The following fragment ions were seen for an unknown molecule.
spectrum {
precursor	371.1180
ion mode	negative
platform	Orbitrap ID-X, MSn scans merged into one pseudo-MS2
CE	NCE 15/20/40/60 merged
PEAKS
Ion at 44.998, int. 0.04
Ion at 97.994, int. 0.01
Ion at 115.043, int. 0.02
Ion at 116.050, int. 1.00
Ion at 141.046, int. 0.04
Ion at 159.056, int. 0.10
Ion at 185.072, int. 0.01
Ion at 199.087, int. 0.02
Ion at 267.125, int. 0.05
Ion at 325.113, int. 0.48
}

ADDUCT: [M+HCOO]-
FORMULA: C17H18N4OS
SMILES: O=C(NC1CCN(c2nccs2)CC1)c1ccc2cc[nH]c2c1
